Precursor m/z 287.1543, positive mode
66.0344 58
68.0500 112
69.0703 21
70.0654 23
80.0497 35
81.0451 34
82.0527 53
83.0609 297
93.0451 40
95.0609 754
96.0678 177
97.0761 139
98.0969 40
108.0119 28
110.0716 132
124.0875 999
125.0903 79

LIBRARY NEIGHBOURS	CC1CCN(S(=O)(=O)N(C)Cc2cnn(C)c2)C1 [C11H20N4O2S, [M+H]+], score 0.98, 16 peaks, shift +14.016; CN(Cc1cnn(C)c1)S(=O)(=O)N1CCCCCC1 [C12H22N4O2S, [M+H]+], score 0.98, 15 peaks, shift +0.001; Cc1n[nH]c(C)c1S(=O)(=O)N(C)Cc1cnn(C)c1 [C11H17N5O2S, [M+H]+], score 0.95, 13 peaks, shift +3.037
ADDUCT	[M+H]+
FORMULA	C12H22N4O2S
SMILES	c1nn(C)cc1CN(C)S(=O)(=O)N1CCCC(C)C1
INSTRUMENT	Bruker timsTOF Pro 2
COLLISION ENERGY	60 eV
CCS	169.7
